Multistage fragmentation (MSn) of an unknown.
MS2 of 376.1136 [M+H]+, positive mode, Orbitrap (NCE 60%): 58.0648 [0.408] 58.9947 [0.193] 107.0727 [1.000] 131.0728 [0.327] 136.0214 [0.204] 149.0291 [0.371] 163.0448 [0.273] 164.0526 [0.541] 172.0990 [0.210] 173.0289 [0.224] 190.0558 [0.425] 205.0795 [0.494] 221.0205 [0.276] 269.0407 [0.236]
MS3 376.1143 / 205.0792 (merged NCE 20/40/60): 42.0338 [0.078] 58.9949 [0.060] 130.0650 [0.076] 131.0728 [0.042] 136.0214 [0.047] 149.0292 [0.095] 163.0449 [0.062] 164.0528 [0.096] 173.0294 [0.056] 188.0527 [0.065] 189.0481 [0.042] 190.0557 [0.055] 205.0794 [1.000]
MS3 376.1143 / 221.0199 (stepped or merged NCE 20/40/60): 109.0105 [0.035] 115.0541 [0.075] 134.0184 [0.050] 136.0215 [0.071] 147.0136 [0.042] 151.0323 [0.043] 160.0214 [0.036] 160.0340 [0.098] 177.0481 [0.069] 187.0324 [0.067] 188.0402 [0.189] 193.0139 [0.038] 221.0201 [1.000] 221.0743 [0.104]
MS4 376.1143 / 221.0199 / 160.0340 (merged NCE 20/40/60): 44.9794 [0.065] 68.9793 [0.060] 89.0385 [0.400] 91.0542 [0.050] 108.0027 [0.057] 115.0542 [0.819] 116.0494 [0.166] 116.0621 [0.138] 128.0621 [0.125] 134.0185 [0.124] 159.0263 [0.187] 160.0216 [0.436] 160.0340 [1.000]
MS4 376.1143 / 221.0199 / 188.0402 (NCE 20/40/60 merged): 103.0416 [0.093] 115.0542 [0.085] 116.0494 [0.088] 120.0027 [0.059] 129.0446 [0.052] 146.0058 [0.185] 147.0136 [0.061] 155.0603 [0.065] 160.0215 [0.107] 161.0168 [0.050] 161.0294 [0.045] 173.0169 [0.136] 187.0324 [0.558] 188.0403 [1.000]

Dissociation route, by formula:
C18H22N3O2S2+, minus C7H9NO2S gives C11H13N2S+
C18H22N3O2S2+, minus C8H13NO2 gives C10H9N2S2+, minus HS gives C10H8N2S+
- From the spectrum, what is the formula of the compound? C18H21N3O2S2
- Compound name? 4-(3,4-DIMETHYL-1H-PYRAZOL-5-YL)-2,5-DIMETHYL-N-(3-METHYLPHENYL)THIOPHENE-3-SULFONAMIDE
- Structure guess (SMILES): Cc1cccc(NS(=O)(=O)c2c(C)sc(C)c2-c2n[nH]c(C)c2C)c1
